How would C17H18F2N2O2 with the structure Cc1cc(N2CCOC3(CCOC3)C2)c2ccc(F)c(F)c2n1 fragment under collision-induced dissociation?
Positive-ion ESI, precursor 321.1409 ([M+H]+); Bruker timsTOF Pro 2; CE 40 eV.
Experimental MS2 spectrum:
strong (>30%): 221.0889 [C12H11F2N2+] 321.1409 [C17H19F2N2O2+]
medium (5-30%): 193.0706 194.0722 180.0626 [C10H8F2N+] 179.0551 [C10H7F2N+]
weak (<5%): 207.0734 [C11H9F2N2+] 201.0829 206.0663 [C11H8F2N2+]
Ion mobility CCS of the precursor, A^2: 169.1
